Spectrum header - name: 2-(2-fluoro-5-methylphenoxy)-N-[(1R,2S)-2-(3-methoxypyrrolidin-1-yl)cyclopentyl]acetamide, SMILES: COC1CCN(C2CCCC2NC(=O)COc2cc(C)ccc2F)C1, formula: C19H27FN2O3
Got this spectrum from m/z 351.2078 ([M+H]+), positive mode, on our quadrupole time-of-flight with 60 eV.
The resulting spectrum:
ProductMz  rel_int  annotation
67.0551  141  C5H7+
82.0660  70  C5H8N+
83.0299  100  C5H4F+
83.0739  55  C5H9N+
84.0814  213  C5H10N+
91.0548  493
95.0301  88  C6H4F+
96.0397  58
96.0814  559  C6H10N+
109.0454  999  C7H6F+
111.0611  419  C7H8F+
119.0492  118  C8H7O+
125.0841  491  C7H11NO+
136.1124  81  C9H14N+
139.0558  879  C8H8FO+
166.1233  98
